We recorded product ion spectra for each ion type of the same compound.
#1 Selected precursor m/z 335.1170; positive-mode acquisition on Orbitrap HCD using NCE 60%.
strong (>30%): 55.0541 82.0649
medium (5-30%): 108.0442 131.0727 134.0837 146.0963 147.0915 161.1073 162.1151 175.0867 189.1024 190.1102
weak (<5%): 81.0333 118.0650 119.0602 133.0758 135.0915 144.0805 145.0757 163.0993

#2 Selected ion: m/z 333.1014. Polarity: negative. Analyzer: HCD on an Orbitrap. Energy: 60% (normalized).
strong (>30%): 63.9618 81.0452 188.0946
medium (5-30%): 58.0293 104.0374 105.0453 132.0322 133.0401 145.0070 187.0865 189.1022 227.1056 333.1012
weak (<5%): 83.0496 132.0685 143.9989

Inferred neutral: 334.1097 from 335.1170 as [M+H]+; 334.1087 from 333.1014 as [M-H]-
Give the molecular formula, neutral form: C15H18N4O3S
Annotate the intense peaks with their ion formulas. from the [M+H]+ precursor, 190.1102 C11H14N2O+, 189.1024 C11H13N2O+, 161.1073 C10H13N2+, 82.0649 C5H8N+, 55.0541 C4H7+
Give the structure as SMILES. Cn1cc(S(=O)(=O)Nc2ccc(N3CCCCC3=O)cc2)cn1
